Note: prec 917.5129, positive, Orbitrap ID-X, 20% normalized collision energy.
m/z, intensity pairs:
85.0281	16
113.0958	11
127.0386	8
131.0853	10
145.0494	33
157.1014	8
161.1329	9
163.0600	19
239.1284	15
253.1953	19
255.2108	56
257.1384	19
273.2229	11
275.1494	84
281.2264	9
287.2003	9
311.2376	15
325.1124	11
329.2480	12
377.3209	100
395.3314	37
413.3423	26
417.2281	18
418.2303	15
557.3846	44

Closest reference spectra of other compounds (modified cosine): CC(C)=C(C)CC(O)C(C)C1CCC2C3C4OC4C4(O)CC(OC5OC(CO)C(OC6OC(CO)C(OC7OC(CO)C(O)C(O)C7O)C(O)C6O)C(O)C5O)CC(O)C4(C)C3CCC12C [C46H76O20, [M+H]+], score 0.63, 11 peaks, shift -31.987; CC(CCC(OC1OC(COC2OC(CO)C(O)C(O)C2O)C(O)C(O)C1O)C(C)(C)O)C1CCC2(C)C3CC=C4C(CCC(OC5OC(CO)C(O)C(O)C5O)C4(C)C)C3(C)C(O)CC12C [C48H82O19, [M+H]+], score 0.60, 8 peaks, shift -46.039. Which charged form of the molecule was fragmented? [M+H]+. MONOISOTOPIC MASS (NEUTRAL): 916.5032. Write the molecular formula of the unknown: C46H76O18. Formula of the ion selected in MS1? C46H77O18+. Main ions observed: 557.3846 C34H53O6+, 275.1494 C13H23O6+, 145.0494 C6H9O4+. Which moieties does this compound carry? alcohol, glycoside, steroid-type tetracycle. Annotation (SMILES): CC(C)=C(C)CC(OC1OC(CO)C(O)C(O)C1O)C(C)C1CCC2C3CC=C4CC(OC5OC(COC6OC(CO)C(O)C(O)C6O)C(O)C(O)C5O)CC(O)C4(C)C3CCC12C. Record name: challenge-130.
